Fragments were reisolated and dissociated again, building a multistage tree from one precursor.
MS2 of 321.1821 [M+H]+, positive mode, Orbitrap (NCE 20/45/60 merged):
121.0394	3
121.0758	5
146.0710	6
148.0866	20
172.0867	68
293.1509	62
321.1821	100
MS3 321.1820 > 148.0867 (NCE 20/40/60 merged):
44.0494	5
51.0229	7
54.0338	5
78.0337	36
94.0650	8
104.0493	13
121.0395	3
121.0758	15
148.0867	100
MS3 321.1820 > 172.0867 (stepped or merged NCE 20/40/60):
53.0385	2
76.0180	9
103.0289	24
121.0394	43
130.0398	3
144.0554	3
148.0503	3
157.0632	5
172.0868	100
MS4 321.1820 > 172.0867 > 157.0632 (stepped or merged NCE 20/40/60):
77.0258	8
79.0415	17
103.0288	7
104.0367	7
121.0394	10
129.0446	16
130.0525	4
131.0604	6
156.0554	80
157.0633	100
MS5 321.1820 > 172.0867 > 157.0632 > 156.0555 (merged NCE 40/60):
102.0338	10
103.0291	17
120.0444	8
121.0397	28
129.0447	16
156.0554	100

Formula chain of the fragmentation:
C18H21N6+ -(C10H11N3)-> C8H10N3+
C18H21N6+ -(C8H11N3)-> C10H10N3+ -(CH3)-> C9H7N3+ -(H)-> C9H6N3+
{"formula": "C18H20N6", "smiles": "c1cc(C#N)nc(N2CCN(c3cc(C4CCC4)ncn3)CC2)c1", "name": "6-[4-(6-Cyclobutylpyrimidin-4-yl)piperazin-1-yl]pyridine-2-carbonitrile"}
